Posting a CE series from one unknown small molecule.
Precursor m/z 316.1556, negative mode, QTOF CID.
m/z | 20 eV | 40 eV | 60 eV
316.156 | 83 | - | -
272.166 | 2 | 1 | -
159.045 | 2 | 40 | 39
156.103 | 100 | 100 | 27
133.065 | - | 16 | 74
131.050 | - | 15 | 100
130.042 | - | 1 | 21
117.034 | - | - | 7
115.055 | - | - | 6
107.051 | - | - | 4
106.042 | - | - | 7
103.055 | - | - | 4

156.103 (C8H14NO2-) is most intense at low collision energy but is overtaken by 131.050 (C9H7O-) at high collision energy.
1. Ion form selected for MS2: [M-H]-
2. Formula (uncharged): C18H23NO4
3. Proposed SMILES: O=C(O)CCC1CCCN(C(=O)C2CCOc3ccccc32)C1
